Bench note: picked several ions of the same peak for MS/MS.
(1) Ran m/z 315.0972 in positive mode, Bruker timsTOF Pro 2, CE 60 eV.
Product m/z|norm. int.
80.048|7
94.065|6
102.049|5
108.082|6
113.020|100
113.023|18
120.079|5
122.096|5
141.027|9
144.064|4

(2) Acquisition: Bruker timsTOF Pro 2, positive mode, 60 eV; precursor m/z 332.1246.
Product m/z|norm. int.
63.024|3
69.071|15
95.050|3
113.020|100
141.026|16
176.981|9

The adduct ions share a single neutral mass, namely 314.0899 from 315.0972 as [M+H]+, 314.0908 from 332.1246 as [M+NH4]+.
Formula: C14H16F2N2O2S
Fragments: from the [M+H]+ precursor, 122.096 C8H12N+, 120.079 C8H10N+, 113.020 C6H3F2+, 94.065 C6H8N+, 80.048 C5H6N+
Name: N-(2-cyanoethyl)-N-(1-cyclopropylethyl)-2,3-difluorobenzene-1-sulfonamide
Smiles: C1(C(C)N(CCC#N)S(=O)(=O)c2cccc(F)c2F)CC1
